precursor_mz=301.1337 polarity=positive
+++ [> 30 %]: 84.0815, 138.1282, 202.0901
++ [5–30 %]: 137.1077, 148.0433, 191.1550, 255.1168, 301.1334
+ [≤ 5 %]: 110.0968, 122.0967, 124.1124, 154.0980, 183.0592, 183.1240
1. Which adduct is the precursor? [M+H]+
2. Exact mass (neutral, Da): 300.1256
3. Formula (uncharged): C12H20N4O3S
4. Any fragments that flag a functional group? 84.0815 = tetrahydropyridinium (piperidine type)
5. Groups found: alcohol; sulfonamide; piperidine
6. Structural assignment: O=S(=O)(CC1CC1)N1CCCC(n2cc(CO)nn2)C1
7. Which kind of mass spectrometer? Bruker timsTOF Pro 2
8. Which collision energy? 20 eV
9. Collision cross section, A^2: 166.7
